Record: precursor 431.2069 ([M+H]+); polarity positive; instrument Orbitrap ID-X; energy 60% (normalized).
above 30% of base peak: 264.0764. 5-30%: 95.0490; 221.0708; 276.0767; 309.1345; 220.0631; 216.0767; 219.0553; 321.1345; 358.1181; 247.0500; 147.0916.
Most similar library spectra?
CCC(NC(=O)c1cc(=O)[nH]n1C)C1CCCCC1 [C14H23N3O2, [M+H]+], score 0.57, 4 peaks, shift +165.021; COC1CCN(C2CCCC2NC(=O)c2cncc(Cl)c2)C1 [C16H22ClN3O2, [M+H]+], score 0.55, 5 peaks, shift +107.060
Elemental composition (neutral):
C25H26N4O3
Give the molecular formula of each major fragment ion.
321.1345 C18H17N4O2+, 309.1345 C17H17N4O2+, 276.0767 C16H10N3O2+, 264.0764 C15H10N3O2+, 221.0708 C14H9N2O+, 220.0631 C14H8N2O+, 219.0553 C14H7N2O+, 95.0490 C6H7O+
Chemotaxonomic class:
Diazanaphthalenes / Benzodiazines
Inferred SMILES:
CCN(CC)c1nc2cc(C(=O)NCc3ccc(C)o3)ccc2c(=O)n1-c1ccccc1
